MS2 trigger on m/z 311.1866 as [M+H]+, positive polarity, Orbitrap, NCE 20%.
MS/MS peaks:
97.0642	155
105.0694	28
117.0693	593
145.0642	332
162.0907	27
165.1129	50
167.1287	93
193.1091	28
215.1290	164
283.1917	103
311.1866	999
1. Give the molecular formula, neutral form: C18H22N4O
2. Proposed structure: c1(C)nc(C2CCN(C(=O)C3(c4ccccc4)CC3)CC2)n[nH]1
